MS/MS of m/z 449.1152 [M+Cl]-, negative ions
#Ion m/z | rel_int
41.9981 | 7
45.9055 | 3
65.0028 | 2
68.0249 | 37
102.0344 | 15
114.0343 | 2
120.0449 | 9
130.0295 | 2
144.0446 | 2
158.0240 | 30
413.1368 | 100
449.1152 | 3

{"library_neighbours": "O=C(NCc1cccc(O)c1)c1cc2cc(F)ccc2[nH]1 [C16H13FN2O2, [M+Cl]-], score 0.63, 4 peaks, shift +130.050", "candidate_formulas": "C11H21ClF2N10O3 (+0.8 ppm), C16H23ClF4N4O2 (+3.0 ppm), C10H25ClF2N6O7 (+4.0 ppm), C22H18N6O3 (+4.3 ppm); 89 CHNOPSFCl formulas within 5 ppm", "formula": "C22H18N6O3", "fragments": "413.1368 C22H17N6O3-; 102.0344 C7H4N-; 68.0249 C2H2N3-; 41.9981 CNO-", "diagnostic_ions": "41.9981 = cyanate", "groups": "amide; benzene ring; pyridine; furan", "smiles": "Cc1noc2nc(-c3ccco3)cc(C(=O)NCc3ccccc3Cn3cncn3)c12", "instrument": "Orbitrap ID-X", "collision_energy": "stepped or merged NCE 15/20/60"}
